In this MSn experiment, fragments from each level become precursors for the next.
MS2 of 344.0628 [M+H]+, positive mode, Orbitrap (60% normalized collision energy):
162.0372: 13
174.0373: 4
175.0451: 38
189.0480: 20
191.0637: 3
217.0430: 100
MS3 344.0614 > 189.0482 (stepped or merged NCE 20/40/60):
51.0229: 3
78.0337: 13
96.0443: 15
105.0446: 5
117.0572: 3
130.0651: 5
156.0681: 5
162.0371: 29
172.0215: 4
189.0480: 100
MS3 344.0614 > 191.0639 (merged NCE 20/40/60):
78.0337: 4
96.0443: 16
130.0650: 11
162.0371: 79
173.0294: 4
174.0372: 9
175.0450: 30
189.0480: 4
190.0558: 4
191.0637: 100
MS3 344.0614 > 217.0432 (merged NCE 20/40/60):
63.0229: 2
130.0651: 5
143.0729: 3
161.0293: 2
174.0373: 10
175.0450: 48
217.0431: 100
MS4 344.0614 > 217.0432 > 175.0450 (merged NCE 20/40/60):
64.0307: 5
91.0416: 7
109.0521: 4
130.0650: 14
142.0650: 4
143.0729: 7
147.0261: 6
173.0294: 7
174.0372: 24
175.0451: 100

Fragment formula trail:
C17H15ClN3OS+ -(C7H6ClNO)-> C10H9N2S+
C17H15ClN3OS+ -(C7H4ClNO)-> C10H11N2S+
C17H15ClN3OS+ -(C6H6ClN)-> C11H9N2OS+ -(CNO)-> C10H9NS+
Formula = C17H14ClN3OS
Smiles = O=C(NCc1ccnc(-c2cccs2)c1)Nc1ccccc1Cl
